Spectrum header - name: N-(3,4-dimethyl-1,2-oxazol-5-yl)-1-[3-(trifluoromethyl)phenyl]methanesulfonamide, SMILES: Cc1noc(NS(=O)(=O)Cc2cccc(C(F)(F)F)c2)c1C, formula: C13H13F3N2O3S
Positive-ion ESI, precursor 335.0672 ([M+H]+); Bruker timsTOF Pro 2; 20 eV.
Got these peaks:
159.0421(100) | 271.1058(44) | 251.0992(41) | 112.0635(28) | 335.0679(26) | 243.1108(17) | 96.0451(10) | 226.0847(7) | 200.0678(6) | 202.0850(6) | 230.0791(5) | 167.0672(5) | 174.0522(5) | 315.0632(5) | 210.0738(5) | 222.0719(4) | 229.0950(4) | 214.0856(4) | 98.0602(3) | 182.0779(3)
